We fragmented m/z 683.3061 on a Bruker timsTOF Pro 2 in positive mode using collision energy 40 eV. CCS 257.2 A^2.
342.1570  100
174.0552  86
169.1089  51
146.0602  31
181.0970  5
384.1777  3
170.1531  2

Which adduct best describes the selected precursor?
[2M+H]+
Give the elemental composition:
C17H19N5O3
What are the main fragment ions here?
342.1570 C17H20N5O3+; 174.0552 C10H8NO2+; 169.1089 C7H13N4O+
Present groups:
amide, lactam, methoxy, benzene ring, pyrrolidine
What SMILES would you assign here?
n1nc(C2CN(C(=O)CN3Cc4ccccc4C3=O)CC2OC)c[nH]1
